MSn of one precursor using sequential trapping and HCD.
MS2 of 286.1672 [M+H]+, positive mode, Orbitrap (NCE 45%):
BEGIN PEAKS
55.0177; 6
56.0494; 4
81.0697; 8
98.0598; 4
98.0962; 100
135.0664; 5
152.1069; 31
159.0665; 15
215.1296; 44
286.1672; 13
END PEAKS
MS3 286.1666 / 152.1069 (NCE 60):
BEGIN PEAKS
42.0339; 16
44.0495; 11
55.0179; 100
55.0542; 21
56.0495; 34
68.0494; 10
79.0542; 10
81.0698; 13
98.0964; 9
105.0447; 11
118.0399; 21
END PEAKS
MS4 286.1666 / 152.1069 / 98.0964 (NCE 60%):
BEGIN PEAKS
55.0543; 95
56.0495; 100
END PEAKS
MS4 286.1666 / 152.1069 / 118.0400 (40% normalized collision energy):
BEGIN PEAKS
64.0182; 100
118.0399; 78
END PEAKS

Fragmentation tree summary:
C15H20N5O+, minus C6H6N4 gives C9H14NO+, minus C3H2O gives C6H12N+
{"formula": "C15H19N5O", "smiles": "C=CC(=O)N1CC(Nc2ncnc3[nH]ccc23)CCC1C"}
